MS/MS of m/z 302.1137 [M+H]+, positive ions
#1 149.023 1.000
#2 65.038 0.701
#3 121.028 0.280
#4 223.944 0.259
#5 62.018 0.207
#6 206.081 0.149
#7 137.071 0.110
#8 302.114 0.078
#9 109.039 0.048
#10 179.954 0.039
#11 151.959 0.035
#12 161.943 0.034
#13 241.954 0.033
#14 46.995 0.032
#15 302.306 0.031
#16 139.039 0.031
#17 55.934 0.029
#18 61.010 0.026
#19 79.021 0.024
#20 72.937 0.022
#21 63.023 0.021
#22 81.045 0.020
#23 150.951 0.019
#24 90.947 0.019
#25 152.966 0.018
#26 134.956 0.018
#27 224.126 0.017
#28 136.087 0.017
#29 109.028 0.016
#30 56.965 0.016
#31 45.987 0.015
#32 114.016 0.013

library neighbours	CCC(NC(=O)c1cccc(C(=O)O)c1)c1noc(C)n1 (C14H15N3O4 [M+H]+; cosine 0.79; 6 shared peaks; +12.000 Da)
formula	C15H15N3O4
precursor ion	C15H16N3O4+
fragments	206.081 C11H12NO3+; 149.023 C8H5O3+; 137.071 C7H9N2O+; 121.028 C7H5O2+; 65.038 C5H5+
smiles	O=C(NCCCn1ncccc1=O)c1ccc2c(c1)OCO2
instrument	Orbitrap ID-X, MSn scans merged into one pseudo-MS2
collision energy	stepped or merged NCE 20/30/40/60
